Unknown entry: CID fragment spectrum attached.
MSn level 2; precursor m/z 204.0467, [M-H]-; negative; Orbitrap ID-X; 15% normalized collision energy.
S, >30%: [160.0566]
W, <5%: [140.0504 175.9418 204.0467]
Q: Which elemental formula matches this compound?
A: C11H8FNO2
Q: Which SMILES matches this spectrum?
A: N#Cc1cc(F)cc(C2(C(=O)O)CC2)c1
